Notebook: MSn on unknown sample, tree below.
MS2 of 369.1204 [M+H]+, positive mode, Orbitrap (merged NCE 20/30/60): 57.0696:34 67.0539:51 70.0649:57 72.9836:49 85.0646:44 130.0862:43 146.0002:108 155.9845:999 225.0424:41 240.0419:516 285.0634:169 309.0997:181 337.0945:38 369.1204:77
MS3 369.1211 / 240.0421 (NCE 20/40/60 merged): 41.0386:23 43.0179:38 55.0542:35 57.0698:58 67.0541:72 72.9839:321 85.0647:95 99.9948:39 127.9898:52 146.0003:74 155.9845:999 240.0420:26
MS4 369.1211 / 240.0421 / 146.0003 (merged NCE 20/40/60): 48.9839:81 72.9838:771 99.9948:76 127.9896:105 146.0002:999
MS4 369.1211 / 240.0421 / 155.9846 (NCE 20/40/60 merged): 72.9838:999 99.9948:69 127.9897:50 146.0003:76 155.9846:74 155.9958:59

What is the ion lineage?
C17H22ClN2O5+, minus C6H11NO2 gives C11H11ClNO3+, minus C5H8O gives C6H3ClNO2+
formula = C17H21ClN2O5
smiles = COC(=O)C1CCCN1C(=O)c1cnc(OC2CCOCC2)c(Cl)c1
